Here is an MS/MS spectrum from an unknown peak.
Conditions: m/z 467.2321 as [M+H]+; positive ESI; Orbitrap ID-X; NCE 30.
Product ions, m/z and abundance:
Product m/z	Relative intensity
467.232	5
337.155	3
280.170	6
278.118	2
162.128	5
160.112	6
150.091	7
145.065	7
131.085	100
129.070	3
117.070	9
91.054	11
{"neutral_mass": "466.2256", "formula": "C30H30N2O3", "smiles": "N1(Cc2ccccc2)C(=O)C2C3C=CC(C2C1=O)C1C(C(=O)N(C)C2CC(c4ccccc4)C2)C31"}
